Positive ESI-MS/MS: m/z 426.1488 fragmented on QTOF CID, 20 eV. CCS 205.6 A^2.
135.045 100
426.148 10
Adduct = [M+H]+
Formula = C22H23N3O4S
Fragments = 135.045 C8H7O2+
Smiles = O=C(Cn1cnc2sccc2c1=O)N(Cc1ccc2c(c1)OCO2)C1CCCCC1
